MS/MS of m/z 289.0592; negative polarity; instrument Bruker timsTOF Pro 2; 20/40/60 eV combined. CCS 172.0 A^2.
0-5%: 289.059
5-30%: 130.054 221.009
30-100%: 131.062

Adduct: [M-H]-
Theoretical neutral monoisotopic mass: 290.0660
Possible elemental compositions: C13H14N4S2 (+1.7 ppm), C17H13ClF2 (-3.1 ppm), C10H12F2N4O2S (+5.4 ppm), C7H16F2N4O2S2 (-6.2 ppm), C9H11F5N2O3 (-8.6 ppm); 56 CHNOPSFCl formulas within 10 ppm
Which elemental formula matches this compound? C13H14N4S2
What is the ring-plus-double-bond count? 9
Which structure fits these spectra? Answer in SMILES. Cc1ccc(Nc2nnc(SCCCC#N)s2)cc1
Identified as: 4-({5-[(4-methylphenyl)amino]-1,3,4-thiadiazol-2-yl}sulfanyl)butanenitrile
